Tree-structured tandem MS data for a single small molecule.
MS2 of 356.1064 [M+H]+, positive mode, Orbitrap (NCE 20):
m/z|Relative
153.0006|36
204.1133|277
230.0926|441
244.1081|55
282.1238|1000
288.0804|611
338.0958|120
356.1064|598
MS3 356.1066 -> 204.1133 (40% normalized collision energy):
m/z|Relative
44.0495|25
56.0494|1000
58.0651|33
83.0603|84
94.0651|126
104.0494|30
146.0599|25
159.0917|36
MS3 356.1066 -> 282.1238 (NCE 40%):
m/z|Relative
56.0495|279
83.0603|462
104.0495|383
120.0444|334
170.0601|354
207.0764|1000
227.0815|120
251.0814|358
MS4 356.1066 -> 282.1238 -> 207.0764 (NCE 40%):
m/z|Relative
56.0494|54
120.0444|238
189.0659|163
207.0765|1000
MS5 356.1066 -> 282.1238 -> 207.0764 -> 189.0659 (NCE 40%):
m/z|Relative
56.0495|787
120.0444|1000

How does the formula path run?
C18H18N3O3S+ -(C7H4O2S)-> C11H14N3O+
C18H18N3O3S+ -(C2H2OS)-> C16H16N3O2+
Formula	C18H17N3O3S
Smiles	Cc1c(N2C(=O)CSC2c2ccco2)c(=O)n(-c2ccccc2)n1C
Name	3-(1,5-dimethyl-3-oxo-2-phenyl-2,3-dihydro-1H-pyrazol-4-yl)-2-(2-furyl)-1,3-thiazolidin-4-one
